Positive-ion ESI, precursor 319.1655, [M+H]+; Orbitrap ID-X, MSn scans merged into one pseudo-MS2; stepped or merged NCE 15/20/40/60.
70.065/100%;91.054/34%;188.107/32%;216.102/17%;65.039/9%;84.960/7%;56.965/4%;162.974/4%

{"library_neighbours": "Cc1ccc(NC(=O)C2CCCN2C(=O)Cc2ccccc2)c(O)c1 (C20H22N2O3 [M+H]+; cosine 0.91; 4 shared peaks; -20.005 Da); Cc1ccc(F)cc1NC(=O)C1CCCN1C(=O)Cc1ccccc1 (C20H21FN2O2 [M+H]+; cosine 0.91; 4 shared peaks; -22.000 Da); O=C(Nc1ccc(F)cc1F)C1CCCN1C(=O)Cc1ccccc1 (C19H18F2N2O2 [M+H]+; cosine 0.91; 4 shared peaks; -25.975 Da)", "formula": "C17H22N2O4", "fragments": "216.102 C13H14NO2+, 188.107 C12H14NO+, 91.054 C7H7+, 70.065 C4H8N+, 65.039 C5H5+", "diagnostic_ions": "91.054 = benzyl/tropylium; 70.065 = pyrrolinium (proline/pyrrolidine immonium)", "smiles": "CCOC(=O)CNC(=O)C1CCCN1C(=O)Cc1ccccc1", "name": "Noopept"}
